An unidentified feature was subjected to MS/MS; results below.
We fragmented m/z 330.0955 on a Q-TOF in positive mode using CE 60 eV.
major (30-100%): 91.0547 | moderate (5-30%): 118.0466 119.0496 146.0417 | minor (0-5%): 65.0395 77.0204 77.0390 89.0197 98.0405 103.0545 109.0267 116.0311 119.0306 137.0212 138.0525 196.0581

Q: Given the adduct [M+H]+, what is the neutral mass? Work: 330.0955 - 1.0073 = 329.0882 Da.
formula_candidates=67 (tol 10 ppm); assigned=C15H14F3NO4; error=+2.2 ppm; rdbe=8
Can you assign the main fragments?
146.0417 C6H6F2NO+, loss of C9H9FO3
119.0496 C8H7O+, loss of C7H8F3NO3
118.0466 C5H6F2N+, loss of C10H9FO4
91.0547 C7H7+, loss of C8H8F3NO4; benzyl/tropylium
77.0204 C3H3F2+, loss of C12H12FNO4
Substructure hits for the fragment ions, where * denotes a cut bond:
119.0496 *C1COc2ccccc21
Identification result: 1-(2,3-dihydro-1-benzofuran-3-carbonyl)-3-(trifluoromethyl)pyrrolidine-3-carboxylic acid (C15H14F3NO4) with SMILES C1(C(=O)N2CCC(C(=O)O)(C(F)(F)F)C2)COc2ccccc21.
